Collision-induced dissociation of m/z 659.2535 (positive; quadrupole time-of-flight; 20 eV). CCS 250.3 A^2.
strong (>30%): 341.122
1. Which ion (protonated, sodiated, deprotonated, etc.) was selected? [2M+Na]+
2. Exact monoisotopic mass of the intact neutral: 318.1328
3. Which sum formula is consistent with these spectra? C15H18N4O4
4. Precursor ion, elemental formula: C30H36N8NaO8+
5. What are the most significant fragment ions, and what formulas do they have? 341.122 C15H18N4NaO4+
6. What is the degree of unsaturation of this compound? 9
